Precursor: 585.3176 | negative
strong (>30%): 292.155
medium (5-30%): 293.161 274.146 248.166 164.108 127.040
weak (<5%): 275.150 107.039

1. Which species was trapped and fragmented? [2M-H]-
2. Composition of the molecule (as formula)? C16H23NO4
3. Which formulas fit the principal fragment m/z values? 292.155 C16H22NO4-; 274.146 C16H20NO3-; 248.166 C15H22NO2-; 164.108 C10H14NO-; 127.040 C6H7O3-
4. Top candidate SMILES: CC(CC)Oc1cccc(NC(=O)CC(C)(C)C(=O)O)c1
5. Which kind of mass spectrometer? Bruker timsTOF Pro 2
6. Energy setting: 20/40/60 eV combined
7. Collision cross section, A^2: 237.0
